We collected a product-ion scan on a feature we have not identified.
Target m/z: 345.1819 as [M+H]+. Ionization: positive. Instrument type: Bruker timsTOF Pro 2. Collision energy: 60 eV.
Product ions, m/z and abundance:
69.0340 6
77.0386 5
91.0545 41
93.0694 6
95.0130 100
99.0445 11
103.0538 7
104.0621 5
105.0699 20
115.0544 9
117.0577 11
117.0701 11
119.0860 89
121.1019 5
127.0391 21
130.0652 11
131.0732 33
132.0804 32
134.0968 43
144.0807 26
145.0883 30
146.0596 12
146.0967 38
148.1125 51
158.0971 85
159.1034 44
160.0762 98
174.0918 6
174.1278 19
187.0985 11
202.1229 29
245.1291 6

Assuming [M+H]+, what neutral mass results? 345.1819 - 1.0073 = 344.1746 Da.
Mass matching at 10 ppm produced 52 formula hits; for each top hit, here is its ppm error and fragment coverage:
C12H24N8O2S +1.0 ppm, 92%
C19H24N2O4 +3.0 ppm, 94%
C13H25N6O3P +6.0 ppm, 94%
C12H21FN8O3 +7.4 ppm, 94%
Candidate C19H24N2O4 preferred (+3.0 ppm, RDBE 9); candidates such as C13H25N6O3P achieve the same coverage only with more heteroatom kinds.
Taking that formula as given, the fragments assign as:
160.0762 C10H10NO+, loss of C9H15NO3
158.0971 C11H12N+, loss of C8H13NO4
148.1125 C10H14N+, loss of C9H11NO4
146.0967 C10H12N+, loss of C9H13NO4
134.0968 C9H12N+, loss of C10H13NO4
132.0804 C9H10N+, loss of C10H15NO4
131.0732 C9H9N+, loss of C10H16NO4
119.0860 C9H11+, loss of C10H14N2O4
95.0130 C5H3O2+, loss of C14H22N2O2
Interpreted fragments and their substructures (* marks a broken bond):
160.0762 *C(=O)N(*)c1c(C)cc(C)cc1C
158.0971 *CCN(*)c1c(C)cc(C)cc1C
148.1125 *CN(*)c1c(C)cc(C)cc1C
146.0967 *CN(*)c1c(C)cc(C)cc1C
These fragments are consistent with methyl 1-{[2-oxo-1-(2,4,6-trimethylphenyl)pyrrolidin-3-yl]carbamoyl}cyclopropane-1-carboxylate, C19H24N2O4 (N(C(=O)C1(C(=O)OC)CC1)C1CCN(c2c(C)cc(C)cc2C)C1=O).
